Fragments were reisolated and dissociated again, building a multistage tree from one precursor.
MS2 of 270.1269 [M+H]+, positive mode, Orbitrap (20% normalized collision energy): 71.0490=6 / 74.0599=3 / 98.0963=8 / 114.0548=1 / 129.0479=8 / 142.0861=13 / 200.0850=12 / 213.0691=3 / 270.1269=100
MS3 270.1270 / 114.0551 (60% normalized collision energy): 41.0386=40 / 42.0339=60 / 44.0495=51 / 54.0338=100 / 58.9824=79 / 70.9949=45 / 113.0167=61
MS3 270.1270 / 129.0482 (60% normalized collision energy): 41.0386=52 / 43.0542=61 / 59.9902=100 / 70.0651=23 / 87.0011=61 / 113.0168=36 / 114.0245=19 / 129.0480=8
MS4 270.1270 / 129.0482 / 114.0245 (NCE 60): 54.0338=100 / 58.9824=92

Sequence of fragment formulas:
C12H20N3O2S+, minus C7H12N2S gives C5H8NO2+
C12H20N3O2S+, minus C7H11NO2 gives C5H9N2S+, minus CH3 gives C4H6N2S+
Suggest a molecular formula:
C12H19N3O2S
In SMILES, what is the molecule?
CCN(C(=O)c1nnc(C(C)C)s1)C1CCOC1
